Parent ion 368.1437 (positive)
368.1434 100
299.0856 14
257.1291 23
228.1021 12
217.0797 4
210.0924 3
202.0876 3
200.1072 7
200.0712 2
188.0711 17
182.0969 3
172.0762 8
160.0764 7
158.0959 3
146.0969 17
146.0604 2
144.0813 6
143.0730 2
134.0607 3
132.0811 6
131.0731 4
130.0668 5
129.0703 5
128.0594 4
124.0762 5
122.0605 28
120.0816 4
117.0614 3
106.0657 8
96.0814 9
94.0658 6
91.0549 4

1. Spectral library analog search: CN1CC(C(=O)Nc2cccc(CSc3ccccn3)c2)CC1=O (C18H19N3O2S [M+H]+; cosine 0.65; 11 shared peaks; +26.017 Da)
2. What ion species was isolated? [M+H]+
3. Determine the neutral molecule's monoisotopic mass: 367.1354
4. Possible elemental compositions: C12H23ClFN7OS (+1.9 ppm), C20H21N3O2S (+2.7 ppm), C9H23F2N5O6S (+7.4 ppm); 86 CHNOPSFCl formulas within 10 ppm
5. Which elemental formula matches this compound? C20H21N3O2S
6. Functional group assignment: amide, lactam, thioether, benzene ring, pyridine
7. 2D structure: O=C(Nc1cccc(CSc2ccccn2)c1)C1CC(=O)N(C2CC2)C1
8. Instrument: Bruker timsTOF Pro 2
9. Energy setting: 20/40/60 eV combined
10. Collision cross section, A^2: 183.5
